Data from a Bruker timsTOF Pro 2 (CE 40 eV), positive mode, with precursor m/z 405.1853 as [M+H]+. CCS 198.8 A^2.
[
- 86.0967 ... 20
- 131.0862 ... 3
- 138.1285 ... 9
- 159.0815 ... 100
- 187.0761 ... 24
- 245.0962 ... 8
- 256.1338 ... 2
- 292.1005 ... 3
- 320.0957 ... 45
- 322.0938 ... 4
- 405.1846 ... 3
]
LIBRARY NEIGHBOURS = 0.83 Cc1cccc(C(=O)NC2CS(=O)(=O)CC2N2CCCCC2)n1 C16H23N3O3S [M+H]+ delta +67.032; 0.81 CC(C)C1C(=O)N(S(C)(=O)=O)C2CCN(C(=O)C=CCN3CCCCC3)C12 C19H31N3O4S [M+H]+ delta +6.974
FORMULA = C21H28N2O4S
RDBE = 9
SMILES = Cc1ccc2c(CC(=O)NC3CS(=O)(=O)CC3N3CCCCC3)coc2c1C
NAME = 2-(6,7-dimethyl-1-benzofuran-3-yl)-N-[1,1-dioxo-4-(piperidin-1-yl)-1lambda6-thiolan-3-yl]acetamide
